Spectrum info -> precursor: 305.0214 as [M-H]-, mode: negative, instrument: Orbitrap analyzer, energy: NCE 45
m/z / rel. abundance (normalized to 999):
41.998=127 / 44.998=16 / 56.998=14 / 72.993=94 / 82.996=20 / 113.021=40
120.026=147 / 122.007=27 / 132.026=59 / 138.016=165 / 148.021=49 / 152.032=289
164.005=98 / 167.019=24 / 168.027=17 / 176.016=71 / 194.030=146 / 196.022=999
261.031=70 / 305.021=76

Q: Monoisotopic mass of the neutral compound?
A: 306.0275
Q: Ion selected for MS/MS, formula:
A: C14H7F2N2O2S-
Q: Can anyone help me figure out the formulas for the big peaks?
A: 194.030 C9H4F2N2O-; 138.016 C7H2F2N-; 120.026 C7H3FN-
Q: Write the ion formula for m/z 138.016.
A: C7H2F2N-
Q: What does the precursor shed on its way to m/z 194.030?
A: C5H3OS
Q: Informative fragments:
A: 41.998 = cyanate
Q: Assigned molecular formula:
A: C14H8F2N2O2S
Q: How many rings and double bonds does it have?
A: 11
Q: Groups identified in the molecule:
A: amide, benzene ring, thiophene, aryl fluoride
Q: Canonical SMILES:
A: c1ccc(-c2cc(NC(=O)c3cc(F)cc(F)c3)on2)s1
Q: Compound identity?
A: 3,5-DIFLUORO-N-[3-(THIOPHEN-2-YL)-1,2-OXAZOL-5-YL]BENZAMIDE
